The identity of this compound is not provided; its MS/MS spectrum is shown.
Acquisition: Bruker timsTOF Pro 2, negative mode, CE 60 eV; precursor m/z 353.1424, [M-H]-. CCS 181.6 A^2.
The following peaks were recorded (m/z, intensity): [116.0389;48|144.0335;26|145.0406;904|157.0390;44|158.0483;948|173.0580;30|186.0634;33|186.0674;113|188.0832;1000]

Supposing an [M-H]- ion, M works out to 353.1424 + 1.0073 = 354.1497 Da.
Formula: C19H19FN4O2, +1.3 ppm, RDBE 12 (one of 66 candidates at 10 ppm).
So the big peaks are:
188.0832 C10H10N3O-, loss of C9H8FNO
186.0674 C10H8N3O-, loss of C9H10FNO
158.0483 C9H6N2O-, loss of C10H12FN2O
157.0390 C9H5N2O-, loss of C10H13FN2O
145.0406 C8H5N2O-, loss of C11H13FN2O
Annotated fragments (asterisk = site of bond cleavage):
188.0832 *N(C)Cc1nc2ccccc2c(=O)[nH]1
186.0674 *N(C)Cc1nc2ccccc2c(=O)[nH]1
158.0483 *Cc1nc2ccccc2c(=O)[nH]1
157.0390 *Cc1nc2ccccc2c(=O)[nH]1
Hence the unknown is CN(Cc1nc2ccccc2c(=O)[nH]1)C(=O)NCCc1ccccc1F, corresponding to C19H19FN4O2.
